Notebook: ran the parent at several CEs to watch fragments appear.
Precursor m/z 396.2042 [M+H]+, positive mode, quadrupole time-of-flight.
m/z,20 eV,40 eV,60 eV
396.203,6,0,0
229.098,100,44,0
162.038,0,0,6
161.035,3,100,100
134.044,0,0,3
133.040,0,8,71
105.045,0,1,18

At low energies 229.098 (C13H13N2O2+) dominates the spectrum; 161.035 (C8H5N2O2+) does so at high energies.
Write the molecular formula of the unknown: C21H25N5O3
Proposed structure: Cc1nc(C2(NC(=O)c3ccc4c(c3)[nH]c(=O)n4C3CCCC3)CCCC2)no1
